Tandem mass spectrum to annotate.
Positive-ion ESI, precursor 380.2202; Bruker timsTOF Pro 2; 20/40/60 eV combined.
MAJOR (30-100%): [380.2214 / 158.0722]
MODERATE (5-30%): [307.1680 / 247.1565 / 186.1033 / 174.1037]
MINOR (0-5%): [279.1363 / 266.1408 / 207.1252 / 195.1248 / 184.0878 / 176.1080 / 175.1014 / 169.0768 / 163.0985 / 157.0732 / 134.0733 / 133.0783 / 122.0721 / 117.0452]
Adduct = [M+H]+
Neutral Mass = 379.2121
Precursor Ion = C20H26N7O+
Fragments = 307.1680 C17H19N6+, 247.1565 C13H19N4O+, 195.1248 C9H15N4O+, 186.1033 C11H12N3+, 174.1037 C10H12N3+, 158.0722 C9H8N3+
Formula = C20H25N7O
Groups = amide; aniline nitrogen; nitrile; pyridine; pyrrolidine; pyrimidine
Smiles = Cc1ccc(C#N)c(NC2CCN(c3nc(C(=O)N(C)C)nc(C)c3C)C2)n1
